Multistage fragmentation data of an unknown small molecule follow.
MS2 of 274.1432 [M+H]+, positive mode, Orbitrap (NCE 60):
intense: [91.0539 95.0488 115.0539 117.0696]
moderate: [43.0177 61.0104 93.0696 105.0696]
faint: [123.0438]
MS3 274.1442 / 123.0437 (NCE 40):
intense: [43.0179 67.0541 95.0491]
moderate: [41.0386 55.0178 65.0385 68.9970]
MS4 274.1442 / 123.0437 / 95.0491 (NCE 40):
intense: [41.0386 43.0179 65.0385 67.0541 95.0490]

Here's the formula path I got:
C16H20NO3+, minus C9H13NO gives C7H7O2+, minus CO gives C6H7O+
{"formula": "C16H19NO3", "smiles": "Cc1ccc(CC(=O)NC(CO)c2ccccc2C)o1"}
